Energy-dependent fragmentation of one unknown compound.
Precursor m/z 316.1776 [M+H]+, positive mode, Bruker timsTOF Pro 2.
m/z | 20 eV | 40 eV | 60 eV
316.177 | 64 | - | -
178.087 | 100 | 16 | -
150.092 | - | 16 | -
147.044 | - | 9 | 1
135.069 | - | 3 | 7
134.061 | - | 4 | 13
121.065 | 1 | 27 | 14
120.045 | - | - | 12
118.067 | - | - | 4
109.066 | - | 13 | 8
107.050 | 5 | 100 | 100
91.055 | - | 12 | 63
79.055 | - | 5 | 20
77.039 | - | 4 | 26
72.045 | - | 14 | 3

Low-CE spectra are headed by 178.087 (C10H12NO2+); high-CE spectra are headed by 107.050 (C7H7O+).
fragments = 178.087 C10H12NO2+, 150.092 C9H12NO+, 134.061 C8H8NO+, 121.065 C8H9O+, 120.045 C7H6NO+, 109.066 C7H9O+, 107.050 C7H7O+, 91.055 C7H7+
formula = C16H21N5O2
smiles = CNC(=O)COc1ccccc1CNC1CCc2ncnn2C1
